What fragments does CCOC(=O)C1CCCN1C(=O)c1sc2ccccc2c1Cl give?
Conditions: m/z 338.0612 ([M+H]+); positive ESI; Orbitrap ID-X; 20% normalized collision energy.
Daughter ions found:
142.086 14 C7H12NO2+
194.967 100 C9H4ClOS+
264.024 88 C13H11ClNOS+
292.020 9 C14H11ClNO2S+
338.061 7 C16H17ClNO3S+
